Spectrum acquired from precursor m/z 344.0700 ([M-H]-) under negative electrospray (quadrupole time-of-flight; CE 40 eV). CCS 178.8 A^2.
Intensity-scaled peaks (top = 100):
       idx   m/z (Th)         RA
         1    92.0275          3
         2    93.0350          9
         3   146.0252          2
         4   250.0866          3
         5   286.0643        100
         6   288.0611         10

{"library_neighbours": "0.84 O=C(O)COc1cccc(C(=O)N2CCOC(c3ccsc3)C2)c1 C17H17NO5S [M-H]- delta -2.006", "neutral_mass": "345.0768", "formula": "C18H16ClNO4", "fragments": "286.0643 C16H13ClNO2-; 250.0866 C16H12NO2-; 93.0350 C6H5O-", "smiles": "O=C(O)COc1cccc(C(=O)N2CCc3c(Cl)cccc3C2)c1"}
